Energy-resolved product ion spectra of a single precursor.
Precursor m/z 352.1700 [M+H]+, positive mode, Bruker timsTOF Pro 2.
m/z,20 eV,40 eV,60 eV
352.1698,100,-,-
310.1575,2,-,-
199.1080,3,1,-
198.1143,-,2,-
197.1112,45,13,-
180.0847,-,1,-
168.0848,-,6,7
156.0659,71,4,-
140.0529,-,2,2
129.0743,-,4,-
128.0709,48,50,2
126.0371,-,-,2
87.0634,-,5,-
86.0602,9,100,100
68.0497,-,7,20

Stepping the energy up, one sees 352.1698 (C17H26N3O3S+) lose its lead to 86.0602 (C4H8NO+).
fragments	197.1112 C10H17N2S+; 156.0659 C7H10NO3+; 128.0709 C6H10NO2+; 86.0602 C4H8NO+; 68.0497 C4H6N+
formula	C17H25N3O3S
smiles	CCc1csc(C2CCCN(C(=O)C3CC(O)CN3C(C)=O)C2)n1
